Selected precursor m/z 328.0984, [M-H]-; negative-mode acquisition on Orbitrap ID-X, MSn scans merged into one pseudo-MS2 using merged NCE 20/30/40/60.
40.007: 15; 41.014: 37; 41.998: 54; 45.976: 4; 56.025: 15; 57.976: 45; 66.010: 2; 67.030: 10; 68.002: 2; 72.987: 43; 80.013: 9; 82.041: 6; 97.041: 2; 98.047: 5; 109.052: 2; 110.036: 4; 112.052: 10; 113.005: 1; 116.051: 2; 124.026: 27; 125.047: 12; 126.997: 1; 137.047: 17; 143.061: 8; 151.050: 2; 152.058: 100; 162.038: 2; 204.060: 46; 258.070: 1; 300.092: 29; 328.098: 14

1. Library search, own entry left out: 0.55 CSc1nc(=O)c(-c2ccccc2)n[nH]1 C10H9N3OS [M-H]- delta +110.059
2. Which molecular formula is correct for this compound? C14H15N7OS
3. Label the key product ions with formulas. 204.060 C10H10N3S-, 124.026 C3H2N5O-, 41.998 CNO-
4. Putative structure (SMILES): CC(C(=O)Nc1nnc(CCc2ccccc2)s1)n1cnnn1
